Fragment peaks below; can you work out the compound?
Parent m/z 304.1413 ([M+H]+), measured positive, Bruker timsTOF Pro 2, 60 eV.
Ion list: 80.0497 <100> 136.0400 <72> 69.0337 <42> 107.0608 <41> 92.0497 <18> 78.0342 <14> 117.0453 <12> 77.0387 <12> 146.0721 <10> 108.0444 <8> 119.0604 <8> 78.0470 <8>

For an [M+H]+ ion, the uncharged species has mass 304.1413 - 1.0073 = 303.1340 Da.
29 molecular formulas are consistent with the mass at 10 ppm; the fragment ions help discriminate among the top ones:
C11H18FN5O4 -0.9 ppm, 93%
C12H22N3O4P -2.5 ppm, 89%
C14H17N5O3 +2.9 ppm, 95%
C11H21N5O3S -8.2 ppm, 89%
Equal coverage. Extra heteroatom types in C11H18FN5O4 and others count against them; C14H17N5O3 stands (+2.9 ppm, RDBE 9).
What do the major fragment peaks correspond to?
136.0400 C7H6NO2+, loss of C7H12N4O
107.0608 C6H7N2+, loss of C8H11N3O3
92.0497 C6H6N+, loss of C8H12N4O3
80.0497 C5H6N+, loss of C9H12N4O3
69.0337 C4H5O+, loss of C10H13N5O2
Fragment-to-structure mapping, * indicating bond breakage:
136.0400 *C(=O)c1cc(C2CC2)on1
Everything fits COC1CN(C(=O)c2cc(C3CC3)on2)CC1c1c[nH]nn1, a C14H17N5O3 molecule.
